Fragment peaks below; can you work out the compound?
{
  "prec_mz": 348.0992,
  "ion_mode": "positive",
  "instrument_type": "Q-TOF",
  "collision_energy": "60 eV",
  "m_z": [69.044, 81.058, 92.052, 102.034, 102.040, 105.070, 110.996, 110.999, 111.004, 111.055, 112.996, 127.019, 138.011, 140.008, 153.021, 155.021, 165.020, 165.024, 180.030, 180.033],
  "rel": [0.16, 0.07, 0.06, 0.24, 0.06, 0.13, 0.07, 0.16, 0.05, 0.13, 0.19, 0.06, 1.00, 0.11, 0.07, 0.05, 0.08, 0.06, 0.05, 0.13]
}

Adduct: [M+H]+
Formula: C14H14ClN7O2
Smiles: Cc1noc(C(C)NC(=O)Cn2nnc(-c3ccc(Cl)cc3)n2)n1
